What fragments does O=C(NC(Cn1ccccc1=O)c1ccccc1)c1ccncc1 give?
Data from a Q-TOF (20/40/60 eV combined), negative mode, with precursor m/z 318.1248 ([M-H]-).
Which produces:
78.035:3 94.030:100 120.045:12 223.088:63 318.125:21
CCS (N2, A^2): 177.2
